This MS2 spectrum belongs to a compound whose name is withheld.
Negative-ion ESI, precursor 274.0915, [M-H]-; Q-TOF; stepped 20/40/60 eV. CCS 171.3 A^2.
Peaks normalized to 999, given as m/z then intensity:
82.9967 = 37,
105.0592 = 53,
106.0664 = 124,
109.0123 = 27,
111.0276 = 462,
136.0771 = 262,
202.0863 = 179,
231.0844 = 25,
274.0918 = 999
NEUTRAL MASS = 275.0980
PRECURSOR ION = C15H16NO2S-
FRAGMENTS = 136.0771 C8H10NO-; 111.0276 C6H7S-; 106.0664 C7H8N-
FORMULA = C15H17NO2S
RDBE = 8
GROUPS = amide, methoxy, benzene ring, thiophene
SMILES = COCc1cccc(NC(=O)CCc2cccs2)c1
